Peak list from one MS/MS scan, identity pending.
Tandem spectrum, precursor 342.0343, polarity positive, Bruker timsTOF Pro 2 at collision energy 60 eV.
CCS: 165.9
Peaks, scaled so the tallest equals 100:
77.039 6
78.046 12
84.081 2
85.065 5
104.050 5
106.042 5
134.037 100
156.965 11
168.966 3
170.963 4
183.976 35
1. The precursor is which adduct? [M+H]+
2. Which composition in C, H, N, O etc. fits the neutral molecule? C14H16BrNO4
3. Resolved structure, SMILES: O=C(NC(C(=O)O)c1ccccc1Br)C1CCOCC1
